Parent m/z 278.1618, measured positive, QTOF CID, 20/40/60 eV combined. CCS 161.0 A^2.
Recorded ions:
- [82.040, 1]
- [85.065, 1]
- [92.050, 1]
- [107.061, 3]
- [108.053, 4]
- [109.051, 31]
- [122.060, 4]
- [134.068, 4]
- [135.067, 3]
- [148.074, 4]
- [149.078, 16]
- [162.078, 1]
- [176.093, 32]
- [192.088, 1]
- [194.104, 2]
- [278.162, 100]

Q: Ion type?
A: [M+H]+
Q: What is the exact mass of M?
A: 277.1539
Q: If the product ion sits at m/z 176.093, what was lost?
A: C5H10O2
Q: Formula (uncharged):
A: C13H19N5O2
Q: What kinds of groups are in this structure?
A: methoxy; morpholine; pyrimidine
Q: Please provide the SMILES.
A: C1COCC(CCOC)N1c1cc(C)nc2ncnn12
